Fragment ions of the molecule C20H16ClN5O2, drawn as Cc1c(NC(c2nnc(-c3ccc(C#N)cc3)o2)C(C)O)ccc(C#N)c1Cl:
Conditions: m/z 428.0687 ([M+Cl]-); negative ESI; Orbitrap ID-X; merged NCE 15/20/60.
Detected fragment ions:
127.0297 26 C8H3N2-
145.0402 9 C8H5N2O-
175.0065 13 C9H4ClN2-
193.0166 4
321.0538 14 C17H10ClN4O-
348.0638 100
